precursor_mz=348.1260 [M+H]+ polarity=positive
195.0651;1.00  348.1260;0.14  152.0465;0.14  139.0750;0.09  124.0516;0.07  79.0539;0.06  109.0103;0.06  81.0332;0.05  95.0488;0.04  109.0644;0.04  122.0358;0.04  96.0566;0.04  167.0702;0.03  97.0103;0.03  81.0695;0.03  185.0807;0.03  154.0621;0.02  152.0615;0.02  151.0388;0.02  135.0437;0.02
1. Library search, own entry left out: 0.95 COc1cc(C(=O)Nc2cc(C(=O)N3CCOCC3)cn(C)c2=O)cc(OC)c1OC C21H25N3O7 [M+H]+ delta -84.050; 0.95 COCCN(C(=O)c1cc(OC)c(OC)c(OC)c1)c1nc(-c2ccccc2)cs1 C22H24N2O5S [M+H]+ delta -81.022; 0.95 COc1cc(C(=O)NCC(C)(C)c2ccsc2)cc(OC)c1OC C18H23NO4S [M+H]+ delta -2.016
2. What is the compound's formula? C18H21NO4S
3. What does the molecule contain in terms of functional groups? amide, methoxy, benzene ring, thiophene
4. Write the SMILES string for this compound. COc1cc(C(=O)NCC2(c3cccs3)CC2)cc(OC)c1OC
5. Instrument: Orbitrap ID-X
6. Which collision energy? stepped or merged NCE 15/20/30/60
